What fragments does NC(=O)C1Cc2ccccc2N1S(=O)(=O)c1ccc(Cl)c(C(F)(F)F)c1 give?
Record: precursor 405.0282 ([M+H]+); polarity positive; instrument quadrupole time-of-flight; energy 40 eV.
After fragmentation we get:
| m/z | rel. int. | ion |
|---|---|---|
| 118.065 | 100 | C8H8N+ |
| 162.080 | 3 |  |
| 178.988 | 8 | C7H3ClF3+ |
| 206.994 | 5 |  |
| 242.950 | 5 | C7H3ClF3O2S+ |
CCS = 182.4
